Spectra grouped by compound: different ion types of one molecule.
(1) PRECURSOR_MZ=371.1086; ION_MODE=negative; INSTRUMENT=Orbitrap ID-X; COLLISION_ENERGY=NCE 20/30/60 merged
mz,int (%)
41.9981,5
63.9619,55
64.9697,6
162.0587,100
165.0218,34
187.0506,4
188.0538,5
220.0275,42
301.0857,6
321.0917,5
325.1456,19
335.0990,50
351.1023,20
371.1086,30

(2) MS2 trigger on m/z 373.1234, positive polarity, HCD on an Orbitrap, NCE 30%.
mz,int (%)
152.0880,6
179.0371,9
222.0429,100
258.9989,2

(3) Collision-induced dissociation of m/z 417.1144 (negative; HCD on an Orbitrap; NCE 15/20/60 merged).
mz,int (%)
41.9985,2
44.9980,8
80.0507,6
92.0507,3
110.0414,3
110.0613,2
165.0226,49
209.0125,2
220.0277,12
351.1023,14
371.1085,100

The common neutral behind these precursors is 372.1159 from 371.1086 as [M-H]-, 372.1161 from 373.1234 as [M+H]+, 372.1162 from 417.1144 as [M+HCOO]-.
Q: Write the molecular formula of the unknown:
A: C16H19ClF2N4O2
Q: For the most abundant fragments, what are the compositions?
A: from the [M+HCOO]- precursor, 371.1085 C16H18ClF2N4O2-, 351.1023 C16H17ClFN4O2-, 220.0277 C10H7ClN3O-, 165.0226 C8H6ClN2-, 80.0507 C5H6N-
Q: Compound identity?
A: N-[(7-chloro-1-methyl-1H-1,3-benzodiazol-2-yl)methyl]-4,4-difluoro-3-(hydroxymethyl)piperidine-1-carboxamide
Q: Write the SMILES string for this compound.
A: Cn1c(CNC(=O)N2CCC(F)(F)C(CO)C2)nc2cccc(Cl)c21
